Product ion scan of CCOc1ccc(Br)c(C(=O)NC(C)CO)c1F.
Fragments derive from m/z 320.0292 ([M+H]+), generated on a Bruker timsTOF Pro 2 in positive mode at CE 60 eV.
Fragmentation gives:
dominant: 160.940 188.935
intermediate: 82.022 110.016 110.924 134.925 216.932
minor: 81.014 90.010 187.927
